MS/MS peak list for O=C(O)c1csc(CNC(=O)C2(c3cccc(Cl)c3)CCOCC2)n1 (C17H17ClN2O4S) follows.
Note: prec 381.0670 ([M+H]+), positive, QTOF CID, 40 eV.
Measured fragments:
m=125.0156 i=70 "C7H6Cl+"
m=129.0704 i=17 "C10H9+"
m=130.0780 i=28 "C10H10+"
m=139.0312 i=44 "C8H8Cl+"
m=141.0123 i=22 "C5H5N2OS+"
m=141.0703 i=10 "C11H9+"
m=141.9961 i=11 "C5H4NO2S+"
m=142.0779 i=28 "C11H10+"
m=151.0316 i=49 "C9H8Cl+"
m=165.0470 i=100 "C10H10Cl+"
m=177.0474 i=45 "C9H9N2S+"
m=195.0576 i=43 "C11H12ClO+"
